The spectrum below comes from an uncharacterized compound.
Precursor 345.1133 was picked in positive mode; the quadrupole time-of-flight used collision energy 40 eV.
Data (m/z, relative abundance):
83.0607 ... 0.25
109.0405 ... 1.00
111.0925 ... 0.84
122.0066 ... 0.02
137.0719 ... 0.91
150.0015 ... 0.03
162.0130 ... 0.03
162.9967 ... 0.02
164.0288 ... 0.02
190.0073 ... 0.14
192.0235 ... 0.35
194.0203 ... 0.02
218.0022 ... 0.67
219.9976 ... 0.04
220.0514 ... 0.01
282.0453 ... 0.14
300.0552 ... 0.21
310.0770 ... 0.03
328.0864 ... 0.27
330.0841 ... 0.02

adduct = [M+H]+
precursor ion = C15H17N6O2S+
formula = C15H16N6O2S
groups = amide; pyrazole; thiazole
smiles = CCn1nc(C)cc1C(=O)Nc1nc(-c2c[nH]c(C(N)=O)c2)cs1
